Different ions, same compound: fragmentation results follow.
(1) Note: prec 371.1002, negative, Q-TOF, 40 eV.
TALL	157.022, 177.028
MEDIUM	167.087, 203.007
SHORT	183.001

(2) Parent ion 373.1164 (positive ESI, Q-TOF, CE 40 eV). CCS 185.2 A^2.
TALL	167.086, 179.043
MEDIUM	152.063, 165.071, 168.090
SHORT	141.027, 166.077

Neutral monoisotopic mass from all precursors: 372.1075 from 371.1002 as [M-H]-, 372.1091 from 373.1164 as [M+H]+.
Assigned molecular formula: C20H15F3N2O2
Major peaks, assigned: from the [M+H]+ precursor, 179.043 C6H6F3N2O+
Propose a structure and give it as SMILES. O=C(Nc1cc(C(F)(F)F)c[nH]c1=O)C(c1ccccc1)c1ccccc1
Name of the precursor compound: N-[2-oxo-5-(trifluoromethyl)-1,2-dihydropyridin-3-yl]-2,2-diphenylacetamide
